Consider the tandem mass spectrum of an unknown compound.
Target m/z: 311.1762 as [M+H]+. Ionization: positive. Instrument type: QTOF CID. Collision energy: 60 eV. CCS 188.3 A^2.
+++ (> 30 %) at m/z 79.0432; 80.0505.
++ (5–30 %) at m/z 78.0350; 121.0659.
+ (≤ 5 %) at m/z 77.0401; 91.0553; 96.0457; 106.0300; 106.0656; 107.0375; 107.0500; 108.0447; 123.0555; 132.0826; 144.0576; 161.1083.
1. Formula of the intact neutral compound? C19H22N2O2
2. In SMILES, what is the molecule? COc1ccc(CC2CCN(C(=O)c3ccncc3)CC2)cc1
